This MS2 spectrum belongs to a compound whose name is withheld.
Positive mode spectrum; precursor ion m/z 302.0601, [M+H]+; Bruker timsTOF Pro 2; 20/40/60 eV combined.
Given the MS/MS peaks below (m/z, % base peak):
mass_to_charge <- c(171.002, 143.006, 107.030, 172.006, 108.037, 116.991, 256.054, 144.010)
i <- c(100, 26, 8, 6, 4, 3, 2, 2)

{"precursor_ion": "C13H14ClFNO4+", "formula": "C13H13ClFNO4", "smiles": "Cc1cc(C(=O)N2CCOCC2C(=O)O)c(Cl)cc1F"}
